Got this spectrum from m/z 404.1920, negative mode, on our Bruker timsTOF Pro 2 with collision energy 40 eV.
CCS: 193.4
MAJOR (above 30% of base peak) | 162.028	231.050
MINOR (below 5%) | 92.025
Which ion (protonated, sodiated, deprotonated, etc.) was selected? [M+HCOO]-. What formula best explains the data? C16H24F3N5O. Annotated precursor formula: C17H25F3N5O3-. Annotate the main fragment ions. 231.050 C8H6F3N4O-, 162.028 C5H3F3N3-. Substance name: 4,4-dimethyl-N-(2-{[4-(trifluoromethyl)pyrimidin-2-yl]amino}ethyl)azepane-1-carboxamide. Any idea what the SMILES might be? CC1(C)CCCN(C(=O)NCCNc2nccc(C(F)(F)F)n2)CC1.
